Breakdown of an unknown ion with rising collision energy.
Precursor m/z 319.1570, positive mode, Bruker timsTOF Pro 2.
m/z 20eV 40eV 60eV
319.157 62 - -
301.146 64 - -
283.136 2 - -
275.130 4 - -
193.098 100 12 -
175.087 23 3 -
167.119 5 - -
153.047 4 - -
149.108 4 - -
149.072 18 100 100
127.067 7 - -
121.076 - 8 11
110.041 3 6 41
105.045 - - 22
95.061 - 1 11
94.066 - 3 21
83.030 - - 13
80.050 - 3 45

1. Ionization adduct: [M+H]+
2. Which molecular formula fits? C16H19FN4O2
3. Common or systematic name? rac-(5R,7S)-N-[(3-fluoropyridin-2-yl)methyl]-2,5,7-trimethyl-2H,4H,5H,7H-pyrano[3,4-c]pyrazole-3-carboxamide
4. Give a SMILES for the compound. Fc1cccnc1CNC(=O)c1c2c(nn1C)C(C)OC(C)C2
